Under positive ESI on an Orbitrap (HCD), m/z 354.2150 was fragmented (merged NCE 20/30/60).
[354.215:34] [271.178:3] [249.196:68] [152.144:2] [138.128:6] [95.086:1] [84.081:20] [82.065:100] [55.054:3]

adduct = [M+Na]+
neutral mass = 331.2260
formula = C19H29N3O2
groups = amide; tertiary amine; piperidine; pyrrolidine
smiles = Cc1cc(C2CCCN2CC(=O)N2CCCC3CCCCC32)no1
